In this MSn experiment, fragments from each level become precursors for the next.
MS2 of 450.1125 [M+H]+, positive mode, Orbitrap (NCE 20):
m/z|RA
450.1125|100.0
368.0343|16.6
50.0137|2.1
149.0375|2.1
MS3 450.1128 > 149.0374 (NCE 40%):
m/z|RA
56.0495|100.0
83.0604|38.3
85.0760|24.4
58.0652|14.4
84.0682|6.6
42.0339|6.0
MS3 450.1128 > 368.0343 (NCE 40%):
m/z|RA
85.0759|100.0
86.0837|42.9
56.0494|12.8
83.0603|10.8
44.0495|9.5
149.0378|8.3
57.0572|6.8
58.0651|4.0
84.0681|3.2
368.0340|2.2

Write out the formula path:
C18H23F3N3O3S2+ -(C14H14F3NOS)-> C4H9N2O2S+
C18H23F3N3O3S2+ -(C6H10)-> C12H13F3N3O3S2+
formula	C18H22F3N3O3S2
smiles	o1nc(-c2csc(S(=O)(=O)N3CCN(C4CCCCC4)CC3)c2)cc1C(F)(F)F
name	1-CYCLOHEXYL-4-({4-[5-(TRIFLUOROMETHYL)-1,2-OXAZOL-3-YL]THIOPHEN-2-YL}SULFONYL)PIPERAZINE
